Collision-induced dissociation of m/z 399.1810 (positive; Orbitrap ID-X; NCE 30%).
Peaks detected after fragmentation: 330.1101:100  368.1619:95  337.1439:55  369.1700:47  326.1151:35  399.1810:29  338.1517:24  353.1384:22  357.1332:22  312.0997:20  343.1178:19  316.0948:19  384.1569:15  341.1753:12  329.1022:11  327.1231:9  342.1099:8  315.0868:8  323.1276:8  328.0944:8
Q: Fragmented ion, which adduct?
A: [M+H-H2O]+
Q: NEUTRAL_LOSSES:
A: CH2O (formaldehyde) to 369.1700
Q: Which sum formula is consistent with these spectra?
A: C23H28O7
Q: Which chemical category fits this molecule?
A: Tannins
Q: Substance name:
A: Gomisin O
Q: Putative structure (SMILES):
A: c12cc3c(c(OC)c1-c1c(cc(OC)c(OC)c1OC)C(O)C(C)C(C)C2)OCO3
Q: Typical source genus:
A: Schisandra
